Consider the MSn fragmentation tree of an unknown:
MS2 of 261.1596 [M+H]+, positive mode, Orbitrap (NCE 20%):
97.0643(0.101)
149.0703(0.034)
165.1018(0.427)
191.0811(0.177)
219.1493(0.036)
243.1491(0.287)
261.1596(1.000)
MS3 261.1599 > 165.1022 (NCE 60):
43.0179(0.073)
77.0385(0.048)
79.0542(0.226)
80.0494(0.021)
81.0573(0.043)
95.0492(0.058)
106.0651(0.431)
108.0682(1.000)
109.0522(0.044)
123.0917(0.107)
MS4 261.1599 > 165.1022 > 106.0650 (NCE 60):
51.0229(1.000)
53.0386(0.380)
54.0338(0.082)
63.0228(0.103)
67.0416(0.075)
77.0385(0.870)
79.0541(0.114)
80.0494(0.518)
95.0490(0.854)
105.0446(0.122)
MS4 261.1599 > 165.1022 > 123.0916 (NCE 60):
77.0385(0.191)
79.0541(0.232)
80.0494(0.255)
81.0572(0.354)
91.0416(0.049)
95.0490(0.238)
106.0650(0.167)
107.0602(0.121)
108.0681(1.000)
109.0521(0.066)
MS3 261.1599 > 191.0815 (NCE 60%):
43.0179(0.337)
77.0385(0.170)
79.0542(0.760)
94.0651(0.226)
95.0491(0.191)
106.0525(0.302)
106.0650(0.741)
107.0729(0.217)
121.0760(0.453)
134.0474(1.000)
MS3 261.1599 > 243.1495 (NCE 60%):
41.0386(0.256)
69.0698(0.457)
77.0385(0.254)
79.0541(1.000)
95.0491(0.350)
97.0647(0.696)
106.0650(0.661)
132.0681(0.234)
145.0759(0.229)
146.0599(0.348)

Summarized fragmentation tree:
C15H21N2O2+ -(C6H8O)-> C9H13N2O+ -(C2H5NO)-> C7H8N+
C15H21N2O2+ -(C6H8O)-> C9H13N2O+ -(C2H2O)-> C7H11N2+
C15H21N2O2+ -(C5H10)-> C10H11N2O2+
C15H21N2O2+ -(H2O)-> C15H19N2O+
- Assigned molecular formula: C15H20N2O2
- Structure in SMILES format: C(=O)(Nc1cccc(NC(C)=O)c1C)C1CC1(C)C
